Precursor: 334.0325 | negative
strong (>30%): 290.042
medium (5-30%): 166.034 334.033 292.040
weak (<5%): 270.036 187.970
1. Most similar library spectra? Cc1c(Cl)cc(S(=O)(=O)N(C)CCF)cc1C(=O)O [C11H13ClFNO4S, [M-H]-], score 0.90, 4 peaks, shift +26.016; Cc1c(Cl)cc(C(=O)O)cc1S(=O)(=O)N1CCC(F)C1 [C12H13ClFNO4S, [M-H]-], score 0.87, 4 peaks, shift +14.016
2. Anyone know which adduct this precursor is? [M-H]-
3. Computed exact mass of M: 335.0394
4. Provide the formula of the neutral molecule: C13H15ClFNO4S
5. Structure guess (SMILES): Cc1c(Cl)cc(S(=O)(=O)N2CCCC(F)C2)cc1C(=O)O
6. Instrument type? Bruker timsTOF Pro 2
7. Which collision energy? 20 eV
8. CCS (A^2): 173.2
